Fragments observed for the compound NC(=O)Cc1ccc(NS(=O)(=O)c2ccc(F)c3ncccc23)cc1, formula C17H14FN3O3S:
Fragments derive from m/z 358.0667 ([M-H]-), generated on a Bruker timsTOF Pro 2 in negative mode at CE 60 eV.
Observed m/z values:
146.041 999
149.072 202
162.036 93
210.003 62
148.064 60
104.050 43
249.084 28
Collision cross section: 180.2
